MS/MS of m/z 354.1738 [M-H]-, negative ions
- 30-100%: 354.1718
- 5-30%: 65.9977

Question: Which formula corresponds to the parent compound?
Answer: C19H22FN5O
Question: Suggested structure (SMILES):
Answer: c1(F)ccccc1N1CCN(C2=NC3(CCCC3)C(C#N)C(=O)N2)CC1
Question: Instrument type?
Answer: Orbitrap ID-X
Question: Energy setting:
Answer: 20% (normalized)
